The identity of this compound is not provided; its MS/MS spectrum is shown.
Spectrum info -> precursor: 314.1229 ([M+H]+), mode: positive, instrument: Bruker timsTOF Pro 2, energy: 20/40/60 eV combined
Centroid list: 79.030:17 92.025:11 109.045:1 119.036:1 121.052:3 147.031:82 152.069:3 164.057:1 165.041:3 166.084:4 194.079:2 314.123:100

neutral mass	313.1150
formula	C13H14F3N5O
smiles	N1(C(=O)c2nc3ncccn3n2)CCCCCC1C(F)(F)F
name	1-{[1,2,4]triazolo[1,5-a]pyrimidine-2-carbonyl}-2-(trifluoromethyl)azepane
